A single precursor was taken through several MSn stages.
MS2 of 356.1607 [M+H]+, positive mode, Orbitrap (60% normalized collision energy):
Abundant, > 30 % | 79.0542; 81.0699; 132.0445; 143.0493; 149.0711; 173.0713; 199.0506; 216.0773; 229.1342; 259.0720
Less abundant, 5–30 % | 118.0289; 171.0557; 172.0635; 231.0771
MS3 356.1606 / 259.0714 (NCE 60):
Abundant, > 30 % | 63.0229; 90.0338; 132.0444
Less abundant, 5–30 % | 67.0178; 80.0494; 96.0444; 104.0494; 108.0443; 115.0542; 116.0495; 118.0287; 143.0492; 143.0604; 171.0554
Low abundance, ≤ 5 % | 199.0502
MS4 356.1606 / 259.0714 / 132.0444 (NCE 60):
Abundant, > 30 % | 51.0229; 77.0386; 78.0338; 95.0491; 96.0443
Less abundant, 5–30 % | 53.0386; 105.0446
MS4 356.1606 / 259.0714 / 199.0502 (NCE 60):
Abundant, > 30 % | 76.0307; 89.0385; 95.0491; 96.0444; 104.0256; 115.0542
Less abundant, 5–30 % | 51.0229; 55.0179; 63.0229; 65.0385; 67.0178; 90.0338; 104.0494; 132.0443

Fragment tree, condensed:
C19H22N3O4+, minus C6H11N gives C13H11N2O4+, minus C2H4O2 gives C11H7N2O2+
Which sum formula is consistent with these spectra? C19H21N3O4
Putative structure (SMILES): COC(=O)Cc1cc(=O)n(-c2ccc(C(=O)N3C4CCC3CC4)cc2)[nH]1
